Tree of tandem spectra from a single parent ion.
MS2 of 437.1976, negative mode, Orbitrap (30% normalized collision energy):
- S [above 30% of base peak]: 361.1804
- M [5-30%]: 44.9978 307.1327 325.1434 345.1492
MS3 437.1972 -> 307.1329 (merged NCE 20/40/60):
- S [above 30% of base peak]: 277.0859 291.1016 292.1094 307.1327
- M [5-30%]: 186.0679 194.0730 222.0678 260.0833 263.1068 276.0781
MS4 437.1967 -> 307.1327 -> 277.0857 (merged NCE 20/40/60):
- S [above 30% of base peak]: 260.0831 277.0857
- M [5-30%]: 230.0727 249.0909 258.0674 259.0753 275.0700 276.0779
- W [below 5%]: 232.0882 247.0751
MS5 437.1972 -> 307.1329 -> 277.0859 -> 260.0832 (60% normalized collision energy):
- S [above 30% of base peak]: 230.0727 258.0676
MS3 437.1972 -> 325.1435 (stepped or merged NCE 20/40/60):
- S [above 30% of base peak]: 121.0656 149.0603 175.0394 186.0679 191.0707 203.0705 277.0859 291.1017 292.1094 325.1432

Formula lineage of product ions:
C23H30FO7- -(C3H11FO4)-> C20H19O3- -(C2H6)-> C18H13O3- -(HO)-> C18H12O2-
C23H30FO7- -(C3H9FO3)-> C20H21O4-
Adduct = [M+HCOO]-
Formula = C22H29FO5
Smiles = C1C2C3CCC4=CC(=O)C=CC4(C)C3(F)C(O)CC2(C)C(O)(C(=O)CO)C1C
